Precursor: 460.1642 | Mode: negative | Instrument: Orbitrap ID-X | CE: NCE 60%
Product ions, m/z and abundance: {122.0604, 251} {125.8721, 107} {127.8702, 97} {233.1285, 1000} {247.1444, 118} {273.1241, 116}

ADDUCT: [M+Cl]-
FORMULA: C23H27N3O5
FRAGMENTS: 273.1241 C15H17N2O3-, 247.1444 C14H19N2O2-, 233.1285 C13H17N2O2-
GROUPS: amide; benzene ring; pyrimidine
SMILES: O=C(Cn1c2c(c(=O)n(C3CCCCC3)c1=O)CCC2)Nc1ccc2c(c1)OCCO2
